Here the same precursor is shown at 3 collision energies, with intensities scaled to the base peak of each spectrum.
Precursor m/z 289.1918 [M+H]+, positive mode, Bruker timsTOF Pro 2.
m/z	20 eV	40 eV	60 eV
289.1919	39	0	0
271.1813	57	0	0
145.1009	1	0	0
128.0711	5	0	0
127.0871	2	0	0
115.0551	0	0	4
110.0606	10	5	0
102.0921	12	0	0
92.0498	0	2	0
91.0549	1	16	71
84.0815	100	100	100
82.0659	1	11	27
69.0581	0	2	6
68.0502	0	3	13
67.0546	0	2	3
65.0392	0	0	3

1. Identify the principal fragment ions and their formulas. 271.1813 C17H23N2O+, 102.0921 C5H12NO+, 91.0549 C7H7+, 84.0815 C5H10N+, 82.0659 C5H8N+, 68.0502 C4H6N+
2. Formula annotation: C17H24N2O2
3. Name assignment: 3-hydroxy-3-methyl-N-[(3-phenylcyclobutyl)methyl]pyrrolidine-1-carboxamide
4. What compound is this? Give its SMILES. CC1(O)CCN(C(=O)NCC2CC(c3ccccc3)C2)C1
